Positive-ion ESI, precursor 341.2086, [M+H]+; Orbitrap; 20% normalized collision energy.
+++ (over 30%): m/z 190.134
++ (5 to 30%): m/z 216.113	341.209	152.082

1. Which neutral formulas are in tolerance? C18H24N6O (+0.5 ppm), C17H34ClFOS (+3.0 ppm), C17H28F4O2 (-3.6 ppm), C16H29N4O2P (-4.4 ppm), C17H29ClN4O (-4.9 ppm); 18 CHNOPSFCl formulas within 5 ppm
2. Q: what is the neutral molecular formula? C18H24N6O
3. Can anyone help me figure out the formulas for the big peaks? 216.113 C12H14N3O+, 190.134 C11H16N3+, 152.082 C7H10N3O+
4. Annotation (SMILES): CC(C)n1cc(NC(=O)N2Cc3ncccc3N3CCCC3C2)cn1
